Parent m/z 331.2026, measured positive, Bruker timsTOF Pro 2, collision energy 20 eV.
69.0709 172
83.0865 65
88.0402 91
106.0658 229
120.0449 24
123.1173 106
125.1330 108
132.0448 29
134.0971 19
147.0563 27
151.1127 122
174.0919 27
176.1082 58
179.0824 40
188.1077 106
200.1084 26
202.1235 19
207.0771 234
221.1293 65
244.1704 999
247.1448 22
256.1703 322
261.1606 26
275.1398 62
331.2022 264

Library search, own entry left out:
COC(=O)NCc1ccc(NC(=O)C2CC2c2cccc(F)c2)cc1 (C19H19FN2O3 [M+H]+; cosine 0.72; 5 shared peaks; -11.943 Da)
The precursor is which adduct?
[M+H]+
Suggest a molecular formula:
C19H26N2O3
Fragment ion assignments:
256.1703 C17H22NO+; 244.1704 C16H22NO+; 207.0771 C10H11N2O3+; 188.1077 C12H14NO+; 151.1127 C10H15O+; 125.1330 C9H17+; 106.0658 C7H8N+; 69.0709 C5H9+
Characteristic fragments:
69.0709 = prenyl cation
Structure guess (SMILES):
COC(=O)NCc1ccc(NC(=O)C2C(C=C(C)C)C2(C)C)cc1
